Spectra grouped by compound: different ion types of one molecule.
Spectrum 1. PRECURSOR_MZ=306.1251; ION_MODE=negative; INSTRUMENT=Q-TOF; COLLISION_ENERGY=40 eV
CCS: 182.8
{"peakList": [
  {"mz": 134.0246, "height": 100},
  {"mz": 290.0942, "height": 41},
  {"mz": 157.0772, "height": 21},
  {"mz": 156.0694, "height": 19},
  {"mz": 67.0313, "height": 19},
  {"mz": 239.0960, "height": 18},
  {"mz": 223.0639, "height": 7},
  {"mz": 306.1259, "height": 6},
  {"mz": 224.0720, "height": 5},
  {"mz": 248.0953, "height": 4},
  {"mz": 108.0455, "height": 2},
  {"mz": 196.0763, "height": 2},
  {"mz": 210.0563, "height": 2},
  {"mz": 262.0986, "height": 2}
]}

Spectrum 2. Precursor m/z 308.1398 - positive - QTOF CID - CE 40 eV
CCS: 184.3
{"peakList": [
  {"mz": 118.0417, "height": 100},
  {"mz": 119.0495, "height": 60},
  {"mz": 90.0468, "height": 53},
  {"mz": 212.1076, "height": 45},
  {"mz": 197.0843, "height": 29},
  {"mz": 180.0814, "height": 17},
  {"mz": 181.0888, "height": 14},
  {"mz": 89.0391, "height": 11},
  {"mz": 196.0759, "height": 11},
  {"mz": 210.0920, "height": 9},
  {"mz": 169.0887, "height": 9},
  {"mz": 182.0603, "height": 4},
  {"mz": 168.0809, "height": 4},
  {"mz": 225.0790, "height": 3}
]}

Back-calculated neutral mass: 307.1324 from 306.1251 as [M-H]-, 307.1325 from 308.1398 as [M+H]+.
Q: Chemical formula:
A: C18H17N3O2
Q: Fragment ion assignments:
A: from the [M+H]+ precursor, 212.1076 C14H14NO+; 197.0843 C13H11NO+; 180.0814 C13H10N+; 119.0495 C8H7O+; 90.0468 C7H6+
Q: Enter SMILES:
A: COc1cccc(NC(=O)c2ccc(Cn3ccnc3)cc2)c1
